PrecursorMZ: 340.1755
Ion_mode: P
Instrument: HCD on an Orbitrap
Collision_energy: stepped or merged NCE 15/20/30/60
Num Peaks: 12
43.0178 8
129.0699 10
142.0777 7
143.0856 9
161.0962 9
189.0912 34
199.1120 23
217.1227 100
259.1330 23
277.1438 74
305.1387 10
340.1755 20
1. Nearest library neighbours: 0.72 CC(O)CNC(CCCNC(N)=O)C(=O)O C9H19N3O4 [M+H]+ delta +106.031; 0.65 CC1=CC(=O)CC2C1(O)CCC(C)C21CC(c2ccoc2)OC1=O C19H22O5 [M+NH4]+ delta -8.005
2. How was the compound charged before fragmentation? [M+NH4]+
3. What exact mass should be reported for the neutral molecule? 322.1416
4. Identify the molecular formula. C17H22O6
5. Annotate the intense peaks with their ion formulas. 277.1438 C16H21O4+; 259.1330 C16H19O3+; 217.1227 C14H17O2+; 199.1120 C14H15O+; 189.0912 C12H13O2+
6. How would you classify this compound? Lipids and lipid-like molecules > Prenol lipids > Terpene lactones
7. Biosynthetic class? Terpenoids > Sesquiterpenoids
8. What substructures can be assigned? ester; lactone; alcohol
9. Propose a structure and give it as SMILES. C(C)(=O)OCC1(O)C(=O)OC2C3C(=C)C(O)CC3C(=C)CCC21
10. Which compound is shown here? Solstitialin A 13-acetate
